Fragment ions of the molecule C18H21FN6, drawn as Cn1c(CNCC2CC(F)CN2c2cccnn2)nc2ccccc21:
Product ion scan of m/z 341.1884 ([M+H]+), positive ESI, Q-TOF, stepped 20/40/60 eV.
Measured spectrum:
strong (>30%): 180.094 341.189 209.120 145.076 160.088
medium (5-30%): 133.076 192.093 94.065 158.072 178.078 166.078 92.050
